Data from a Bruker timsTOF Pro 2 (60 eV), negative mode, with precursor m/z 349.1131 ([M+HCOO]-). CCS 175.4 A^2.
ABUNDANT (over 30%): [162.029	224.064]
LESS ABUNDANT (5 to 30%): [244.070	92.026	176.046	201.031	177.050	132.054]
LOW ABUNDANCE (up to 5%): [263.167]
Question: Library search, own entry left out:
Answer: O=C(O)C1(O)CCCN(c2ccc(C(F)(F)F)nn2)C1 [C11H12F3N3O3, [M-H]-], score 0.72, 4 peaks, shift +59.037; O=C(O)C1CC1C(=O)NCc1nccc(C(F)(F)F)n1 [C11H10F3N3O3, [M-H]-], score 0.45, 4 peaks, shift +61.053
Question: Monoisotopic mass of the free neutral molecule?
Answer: 304.1147
Question: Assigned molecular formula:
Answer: C12H15F3N4O2
Question: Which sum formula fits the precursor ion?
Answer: C13H16F3N4O4-
Question: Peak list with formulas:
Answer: 244.070 C10H9F3N3O-, 224.064 C10H8F2N3O-, 176.046 C8H6N3O2-, 162.029 C5H3F3N3-
Question: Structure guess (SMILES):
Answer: NC(=O)CC1(O)CCCN(c2nccc(C(F)(F)F)n2)C1
